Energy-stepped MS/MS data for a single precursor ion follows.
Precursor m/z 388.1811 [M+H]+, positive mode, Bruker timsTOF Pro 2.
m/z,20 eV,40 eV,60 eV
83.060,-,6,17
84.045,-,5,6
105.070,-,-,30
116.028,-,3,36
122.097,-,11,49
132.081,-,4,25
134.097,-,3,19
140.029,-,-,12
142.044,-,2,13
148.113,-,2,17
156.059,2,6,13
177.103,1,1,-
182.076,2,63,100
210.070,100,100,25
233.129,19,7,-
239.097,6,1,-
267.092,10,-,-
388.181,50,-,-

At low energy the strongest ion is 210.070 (C9H12N3OS+), but at high energy 182.076 (C8H12N3S+) outgrows it.
Base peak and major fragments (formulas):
233.129 C13H17N2O2+; 210.070 C9H12N3OS+; 182.076 C8H12N3S+; 156.059 C6H10N3S+; 142.044 C5H8N3S+; 140.029 C5H6N3S+; 134.097 C9H12N+; 132.081 C9H10N+
Elemental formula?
C19H25N5O2S
Structure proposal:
C=CCn1c(C)nnc1SC(C)C(=O)NCC(=O)Nc1c(C)cccc1C
